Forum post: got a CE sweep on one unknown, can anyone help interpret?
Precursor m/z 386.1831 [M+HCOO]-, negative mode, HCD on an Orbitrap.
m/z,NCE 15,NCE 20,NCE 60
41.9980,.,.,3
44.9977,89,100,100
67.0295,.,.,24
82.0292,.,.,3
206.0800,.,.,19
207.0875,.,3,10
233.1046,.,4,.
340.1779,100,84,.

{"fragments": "340.1779 C18H22N5O2-, 206.0800 C9H10N4O2-, 67.0295 C3H3N2-", "formula": "C18H23N5O2", "smiles": "Cc1ccc(N2CCN(CC(=O)NCCCn3ccnc3)C2=O)cc1"}
